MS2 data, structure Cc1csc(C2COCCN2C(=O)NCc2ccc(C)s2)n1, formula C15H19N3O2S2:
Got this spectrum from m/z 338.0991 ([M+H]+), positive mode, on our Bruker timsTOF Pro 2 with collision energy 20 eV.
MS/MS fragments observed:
m/z=86.0602, h=115 | m/z=100.0218, h=303 | m/z=111.0266, h=1000 | m/z=113.0220, h=56 | m/z=185.0748, h=977 | m/z=187.0711, h=50 | m/z=211.0543, h=71 | m/z=228.0809, h=60 | m/z=240.0811, h=43 | m/z=338.1002, h=26
